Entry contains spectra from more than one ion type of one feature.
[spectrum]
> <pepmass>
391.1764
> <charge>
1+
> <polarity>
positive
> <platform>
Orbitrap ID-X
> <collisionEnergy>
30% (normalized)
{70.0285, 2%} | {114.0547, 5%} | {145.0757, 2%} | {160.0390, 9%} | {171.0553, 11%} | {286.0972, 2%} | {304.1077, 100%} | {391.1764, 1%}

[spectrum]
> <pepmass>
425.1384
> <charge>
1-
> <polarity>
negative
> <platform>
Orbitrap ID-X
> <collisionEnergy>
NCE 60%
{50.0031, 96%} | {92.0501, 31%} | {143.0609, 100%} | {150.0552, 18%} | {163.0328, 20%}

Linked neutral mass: 390.1691 from 391.1764 as [M+H]+; 390.1690 from 425.1384 as [M+Cl]-
Q: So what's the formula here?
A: C22H22N4O3
Q: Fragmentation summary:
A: from the [M+Cl]- precursor, 143.0609 C9H7N2-, 50.0031 C3N-
Q: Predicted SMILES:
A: C1COCCN1C(=O)c1cccc(NC(=O)c2cnn(-c3ccccc3)c2)c1C
